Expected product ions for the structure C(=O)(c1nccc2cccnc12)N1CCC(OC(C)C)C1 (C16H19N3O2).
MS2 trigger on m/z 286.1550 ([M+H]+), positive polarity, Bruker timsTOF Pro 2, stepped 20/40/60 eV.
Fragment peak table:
strong (>30%): 129.045 [C8H5N2+] 286.155 [C16H20N3O2+] 131.061 [C8H7N2+]
medium (5-30%): 102.034 [C7H4N+] 244.108 [C13H14N3O2+] 157.040 [C9H5N2O+]
weak (<5%): 128.108 [C7H14NO+]
